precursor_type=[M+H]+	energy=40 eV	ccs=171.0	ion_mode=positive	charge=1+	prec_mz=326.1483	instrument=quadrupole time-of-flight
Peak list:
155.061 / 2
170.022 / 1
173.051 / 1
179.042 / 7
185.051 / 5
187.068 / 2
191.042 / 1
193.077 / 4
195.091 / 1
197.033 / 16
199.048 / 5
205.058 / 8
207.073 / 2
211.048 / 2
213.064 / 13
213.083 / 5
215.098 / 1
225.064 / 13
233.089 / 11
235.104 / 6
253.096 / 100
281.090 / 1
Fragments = 253.096 C13H12F3N2+, 235.104 C13H13F2N2+, 225.064 C11H8F3N2+, 213.064 C10H8F3N2+, 197.033 C9H4F3N2+
Formula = C16H18F3N3O
Rdbe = 8
Smiles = C(#N)c1ccc(N2CCCC(C(=O)NCC)C2)c(C(F)(F)F)c1
Name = 1-[4-cyano-2-(trifluoromethyl)phenyl]-N-ethylpiperidine-3-carboxamide
